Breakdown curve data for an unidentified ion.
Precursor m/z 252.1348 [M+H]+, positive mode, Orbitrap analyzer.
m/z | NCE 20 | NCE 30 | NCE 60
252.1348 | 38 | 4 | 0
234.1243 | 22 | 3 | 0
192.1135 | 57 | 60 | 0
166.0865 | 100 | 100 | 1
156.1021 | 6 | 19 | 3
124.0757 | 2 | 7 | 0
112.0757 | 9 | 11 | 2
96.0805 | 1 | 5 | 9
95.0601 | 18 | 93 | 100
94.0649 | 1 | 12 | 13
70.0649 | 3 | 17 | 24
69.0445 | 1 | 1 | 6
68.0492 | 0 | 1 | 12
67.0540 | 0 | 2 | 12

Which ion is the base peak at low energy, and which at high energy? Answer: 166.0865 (C9H12NO2+) and 95.0601 (C5H7N2+), respectively.
fragments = 234.1243 C12H16N3O2+, 192.1135 C10H14N3O+, 166.0865 C9H12NO2+, 156.1021 C8H14NO2+, 112.0757 C6H10NO+, 95.0601 C5H7N2+, 94.0649 C6H8N+, 70.0649 C4H8N+
formula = C12H17N3O3
smiles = CC(C(=O)N1CCCC1CC(=O)O)n1cccn1
